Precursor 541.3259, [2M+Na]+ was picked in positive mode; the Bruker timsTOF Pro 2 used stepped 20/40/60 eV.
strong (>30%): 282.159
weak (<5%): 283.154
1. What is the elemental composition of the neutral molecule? C15H21N3O
2. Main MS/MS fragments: 282.159 C15H21N3NaO+
3. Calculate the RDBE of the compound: 7
